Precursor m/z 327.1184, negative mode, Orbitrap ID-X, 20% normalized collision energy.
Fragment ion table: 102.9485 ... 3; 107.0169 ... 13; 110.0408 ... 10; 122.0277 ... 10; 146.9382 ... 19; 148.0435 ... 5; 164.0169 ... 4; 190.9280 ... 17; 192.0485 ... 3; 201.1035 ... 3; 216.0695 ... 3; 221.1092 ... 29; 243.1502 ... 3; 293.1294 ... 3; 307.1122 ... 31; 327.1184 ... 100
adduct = [M-H]-
fragments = 307.1122 C15H19N2O3S-, 221.1092 C12H14FN2O-, 164.0169 C8H6NOS-, 148.0435 C5H10NO2S-, 122.0277 C3H8NO2S-, 110.0408 C6H5FN-, 107.0169 C3H7O2S-
formula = C15H21FN2O3S
smiles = CCCS(=O)(=O)N1CCC(C(=O)Nc2ccccc2F)CC1
name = N-(2-fluorophenyl)-1-(propylsulfonyl)-4-piperidinecarboxamide
